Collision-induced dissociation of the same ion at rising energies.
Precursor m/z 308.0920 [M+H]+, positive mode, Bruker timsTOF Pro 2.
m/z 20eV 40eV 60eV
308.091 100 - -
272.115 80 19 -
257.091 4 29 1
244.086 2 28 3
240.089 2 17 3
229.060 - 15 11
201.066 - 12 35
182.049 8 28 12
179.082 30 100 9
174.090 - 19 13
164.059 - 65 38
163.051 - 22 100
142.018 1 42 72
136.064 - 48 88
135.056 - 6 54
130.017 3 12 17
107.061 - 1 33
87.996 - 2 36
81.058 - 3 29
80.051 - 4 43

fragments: 272.115 C13H14N5O2+; 257.091 C12H11N5O2+; 229.060 C10H7N5O2+; 182.049 C8H9ClN3+; 179.082 C9H11N2O2+; 142.018 C5H5ClN3+; 130.017 C4H5ClN3+; 107.061 C6H7N2+
formula: C13H14ClN5O2
smiles: n1cncc(Cl)c1N1CCCC1c1ncc(OC)c(=O)[nH]1
